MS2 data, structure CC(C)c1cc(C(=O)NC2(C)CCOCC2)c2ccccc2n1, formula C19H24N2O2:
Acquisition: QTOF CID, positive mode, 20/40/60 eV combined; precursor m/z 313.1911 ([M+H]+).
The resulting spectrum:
156.081 (3), 157.088 (2), 172.064 (7), 199.087 (70), 200.094 (42), 215.119 (88), 313.191 (100)
